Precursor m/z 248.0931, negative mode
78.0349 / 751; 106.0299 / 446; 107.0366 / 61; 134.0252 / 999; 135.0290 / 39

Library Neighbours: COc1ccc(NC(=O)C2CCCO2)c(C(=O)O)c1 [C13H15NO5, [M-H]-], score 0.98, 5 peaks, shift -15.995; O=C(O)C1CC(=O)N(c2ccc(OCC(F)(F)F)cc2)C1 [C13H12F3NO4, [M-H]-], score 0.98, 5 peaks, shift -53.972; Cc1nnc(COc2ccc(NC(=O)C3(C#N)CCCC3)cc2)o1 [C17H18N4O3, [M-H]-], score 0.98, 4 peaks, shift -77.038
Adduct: [M-H]-
Formula: C13H15NO4
Smiles: CCOc1ccc(N2CC(C(=O)O)CC2=O)cc1
Instrument: Bruker timsTOF Pro 2
Collision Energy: 60 eV
Ccs: 166.6
